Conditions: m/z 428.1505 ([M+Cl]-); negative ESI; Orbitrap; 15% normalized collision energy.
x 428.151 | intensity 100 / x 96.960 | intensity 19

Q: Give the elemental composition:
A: C20H28ClN3O3
Q: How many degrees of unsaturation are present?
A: 8
